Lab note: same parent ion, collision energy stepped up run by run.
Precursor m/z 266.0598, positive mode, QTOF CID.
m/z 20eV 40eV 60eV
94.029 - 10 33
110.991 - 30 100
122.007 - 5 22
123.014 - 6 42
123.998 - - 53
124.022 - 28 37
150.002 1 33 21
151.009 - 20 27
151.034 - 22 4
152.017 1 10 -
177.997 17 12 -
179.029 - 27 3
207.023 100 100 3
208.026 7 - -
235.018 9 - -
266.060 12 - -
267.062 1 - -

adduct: [M+H]+
formula: C11H11N3O3S
smiles: CNC(=O)CNC(=O)c1cnc(-c2ccco2)s1
name: 2-{[2-(furan-2-yl)-1,3-thiazol-5-yl]formamido}-N-methylacetamide
